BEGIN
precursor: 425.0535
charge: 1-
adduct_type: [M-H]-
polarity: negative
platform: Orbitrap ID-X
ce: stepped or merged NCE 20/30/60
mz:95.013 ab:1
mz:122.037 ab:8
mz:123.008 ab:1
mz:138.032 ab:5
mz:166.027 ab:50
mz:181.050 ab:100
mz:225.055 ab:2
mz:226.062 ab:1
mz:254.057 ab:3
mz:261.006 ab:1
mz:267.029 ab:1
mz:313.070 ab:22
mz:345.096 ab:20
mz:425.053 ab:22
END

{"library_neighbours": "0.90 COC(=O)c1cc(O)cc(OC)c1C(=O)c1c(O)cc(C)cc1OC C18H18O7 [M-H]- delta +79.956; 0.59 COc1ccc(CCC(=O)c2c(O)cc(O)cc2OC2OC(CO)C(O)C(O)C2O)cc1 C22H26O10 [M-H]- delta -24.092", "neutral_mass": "426.0621", "candidate_formulas": "C22H16ClFN2O2S (+0.6 ppm), C14H17ClF6N2O2S (+1.0 ppm), C10H25Cl2N6O2PS2 (+3.0 ppm), C18H18O10S (-3.0 ppm), C9H12ClF5N8O4 (+4.1 ppm); 165 CHNOPSFCl formulas within 5 ppm", "formula": "C18H18O10S", "neutral_losses": "O3S (sulfur trioxide) to 345.096", "rdbe": "10", "smiles": "COC(=O)c1cc(OS(=O)(=O)O)cc(OC)c1C(=O)c1c(O)cc(C)cc1OC"}
